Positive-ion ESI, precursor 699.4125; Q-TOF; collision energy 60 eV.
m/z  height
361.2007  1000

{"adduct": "[2M+Na]+", "formula": "C20H26N4O", "fragments": "361.2007 C20H26N4NaO+"}
